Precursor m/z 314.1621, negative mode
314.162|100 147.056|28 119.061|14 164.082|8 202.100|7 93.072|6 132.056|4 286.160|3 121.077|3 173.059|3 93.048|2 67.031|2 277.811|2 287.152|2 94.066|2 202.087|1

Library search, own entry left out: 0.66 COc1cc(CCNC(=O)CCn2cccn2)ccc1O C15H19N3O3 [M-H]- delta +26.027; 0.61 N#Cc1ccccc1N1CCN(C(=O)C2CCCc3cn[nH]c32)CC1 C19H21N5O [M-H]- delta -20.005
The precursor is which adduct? [M-H]-
Give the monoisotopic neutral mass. 315.1695
Top-ranked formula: C16H21N5O2
Exercise: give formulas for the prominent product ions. 202.100 C11H12N3O-, 164.082 C8H10N3O-, 147.056 C8H7N2O-, 132.056 C7H6N3-, 119.061 C7H7N2-, 93.072 C7H9-
Structure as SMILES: C#CCCC1(CCC(=O)Nc2cnn(CC3CCCO3)c2)N=N1
Instrument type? Bruker timsTOF Pro 2
Which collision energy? stepped 20/40/60 eV
CCS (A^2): 192.5
